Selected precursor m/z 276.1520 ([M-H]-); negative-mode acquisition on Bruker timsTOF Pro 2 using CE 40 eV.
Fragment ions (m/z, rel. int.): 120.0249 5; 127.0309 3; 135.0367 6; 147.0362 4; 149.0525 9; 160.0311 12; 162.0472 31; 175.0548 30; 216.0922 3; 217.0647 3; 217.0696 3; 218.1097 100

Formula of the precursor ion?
C15H19FN3O-
Product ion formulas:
218.1097 C12H13FN3-; 162.0472 C8H5FN3-; 160.0311 C8H3FN3-; 149.0525 C8H6FN2-; 147.0362 C8H4FN2-
Which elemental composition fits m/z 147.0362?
C8H4FN2-
What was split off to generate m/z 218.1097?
C3H6O
Which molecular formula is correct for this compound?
C15H20FN3O
Assigned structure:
CC(C)C(Nc1ncnc2ccc(F)cc12)C(C)(C)O
Q: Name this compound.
(3S)-3-[(6-fluoroquinazolin-4-yl)amino]-2,4-dimethylpentan-2-ol
